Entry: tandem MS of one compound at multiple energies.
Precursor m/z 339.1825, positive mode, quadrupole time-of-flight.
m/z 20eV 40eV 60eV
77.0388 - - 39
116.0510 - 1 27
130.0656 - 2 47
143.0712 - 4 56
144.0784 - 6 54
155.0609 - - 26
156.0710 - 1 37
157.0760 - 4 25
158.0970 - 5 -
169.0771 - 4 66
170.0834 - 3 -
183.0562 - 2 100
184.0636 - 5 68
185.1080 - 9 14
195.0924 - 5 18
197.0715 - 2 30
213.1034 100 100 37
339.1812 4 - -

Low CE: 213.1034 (C13H13N2O+) most intense. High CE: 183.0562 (C11H7N2O+) most intense.
adduct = [M+H]+
fragments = 213.1034 C13H13N2O+; 197.0715 C12H9N2O+; 195.0924 C13H11N2+; 185.1080 C12H13N2+; 184.0636 C11H8N2O+; 183.0562 C11H7N2O+; 169.0771 C11H9N2+; 157.0760 C10H9N2+
formula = C19H22N4O2
smiles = CCCc1c(C(=O)NCc2nc(C)c(C)o2)cnn1-c1ccccc1
